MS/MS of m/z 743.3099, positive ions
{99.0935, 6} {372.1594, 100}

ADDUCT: [2M+H]+
NEUTRAL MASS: 371.1515
FORMULA: C16H25N3O5S
PRECURSOR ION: C32H51N6O10S2+
FRAGMENTS: 99.0935 C5H11N2+
RDBE: 6
SMILES: COc1ccc(S(=O)(=O)N2CCN(C)CC2)cc1NC(=O)C(C)OC
INSTRUMENT: Bruker timsTOF Pro 2
COLLISION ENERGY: 40 eV
CCS: 273.1
